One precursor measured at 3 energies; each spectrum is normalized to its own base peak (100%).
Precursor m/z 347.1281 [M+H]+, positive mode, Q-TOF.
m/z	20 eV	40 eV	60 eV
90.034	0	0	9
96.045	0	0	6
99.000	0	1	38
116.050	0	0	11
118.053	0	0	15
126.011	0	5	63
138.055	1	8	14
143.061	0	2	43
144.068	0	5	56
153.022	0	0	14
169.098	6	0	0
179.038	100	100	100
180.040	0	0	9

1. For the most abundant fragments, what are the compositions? 179.038 C9H8ClN2+, 153.022 C7H6ClN2+, 144.068 C9H8N2+, 143.061 C9H7N2+, 138.055 C7H8NO2+, 118.053 C7H6N2+
2. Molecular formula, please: C17H19ClN4O2
3. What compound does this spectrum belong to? N-[1-(5-chloro-1H-1,3-benzodiazol-2-yl)ethyl]-2-ethyl-N,5-dimethyl-1,3-oxazole-4-carboxamide
4. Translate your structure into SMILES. Cc1oc(CC)nc1C(=O)N(C)C(C)c1nc2cc(Cl)ccc2[nH]1
